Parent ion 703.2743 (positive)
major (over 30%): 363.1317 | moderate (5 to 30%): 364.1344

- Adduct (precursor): [2M+Na]+
- Provide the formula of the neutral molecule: C19H20N2O4
- Formula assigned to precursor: C38H40N4NaO8+
- Can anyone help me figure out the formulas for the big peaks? 363.1317 C19H20N2NaO4+
- Which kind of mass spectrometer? Bruker timsTOF Pro 2
- Energy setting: 20 eV
- CCS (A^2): 253.8
